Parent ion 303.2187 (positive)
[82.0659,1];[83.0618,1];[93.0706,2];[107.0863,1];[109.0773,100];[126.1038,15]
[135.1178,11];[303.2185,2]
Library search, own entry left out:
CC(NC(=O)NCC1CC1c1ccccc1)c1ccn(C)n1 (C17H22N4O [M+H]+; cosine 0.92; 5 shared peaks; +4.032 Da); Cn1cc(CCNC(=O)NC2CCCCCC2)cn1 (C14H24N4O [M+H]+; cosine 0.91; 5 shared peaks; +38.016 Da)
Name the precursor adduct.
[M+H]+
Molecular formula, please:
C17H26N4O
Assigned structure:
N(C(=O)NC12CC3CC(CC(C3)C1)C2)C(C)c1ccn(C)n1
MS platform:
Bruker timsTOF Pro 2
Collision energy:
20/40/60 eV combined
CCS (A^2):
176.4
